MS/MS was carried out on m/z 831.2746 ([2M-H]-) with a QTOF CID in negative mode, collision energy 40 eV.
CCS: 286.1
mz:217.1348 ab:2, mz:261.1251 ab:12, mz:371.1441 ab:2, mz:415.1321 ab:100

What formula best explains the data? C21H24N2O5S. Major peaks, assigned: 261.1251 C14H17N2O3-. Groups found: carboxylic acid, amide, sulfonamide, benzene ring, piperidine. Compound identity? 2-methyl-4-(1-phenylmethanesulfonylpiperidine-4-amido)benzoic acid. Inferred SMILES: Cc1cc(NC(=O)C2CCN(S(=O)(=O)Cc3ccccc3)CC2)ccc1C(=O)O.
